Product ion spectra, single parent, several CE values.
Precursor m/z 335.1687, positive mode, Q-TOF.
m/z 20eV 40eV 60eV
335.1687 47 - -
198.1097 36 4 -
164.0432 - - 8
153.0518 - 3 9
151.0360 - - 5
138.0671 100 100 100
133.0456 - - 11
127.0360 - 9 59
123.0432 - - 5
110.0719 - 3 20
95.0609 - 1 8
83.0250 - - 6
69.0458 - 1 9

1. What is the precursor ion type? [M+H]+
2. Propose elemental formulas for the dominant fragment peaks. 198.1097 C11H14F2N+, 138.0671 C6H8N3O+, 127.0360 C7H5F2+
3. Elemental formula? C17H20F2N4O
4. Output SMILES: c1(NC(=O)N2CCCC(c3ccc(F)c(F)c3)C2)nn(C)cc1C
5. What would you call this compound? 3-(3,4-difluorophenyl)-N-(1,4-dimethyl-1H-pyrazol-3-yl)piperidine-1-carboxamide
